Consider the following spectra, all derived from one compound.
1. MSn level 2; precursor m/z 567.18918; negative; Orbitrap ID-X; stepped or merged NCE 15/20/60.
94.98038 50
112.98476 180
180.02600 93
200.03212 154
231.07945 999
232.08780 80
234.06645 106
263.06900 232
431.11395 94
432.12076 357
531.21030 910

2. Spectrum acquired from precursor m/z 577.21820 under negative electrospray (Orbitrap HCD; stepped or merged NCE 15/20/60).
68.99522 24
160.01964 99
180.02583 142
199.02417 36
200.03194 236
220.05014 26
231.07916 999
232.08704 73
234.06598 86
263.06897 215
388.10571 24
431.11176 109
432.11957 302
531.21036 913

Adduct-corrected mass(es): 532.2198 from 567.18918 as [M+Cl]-, 532.2200 from 577.21820 as [M+HCOO]-.
Formula	C29H27F3N6O
Fragments	from the [M+HCOO]- precursor, 531.21036 C29H26F3N6O-; 263.06897 C15H10F3O-; 232.08704 C15H10N3-
Smiles	Cc1ccc(C(=O)Nc2ccc(CN3CCN(C)CC3)c(C(F)(F)F)c2)cc1C#Cc1cnc2[nH]ncc2c1
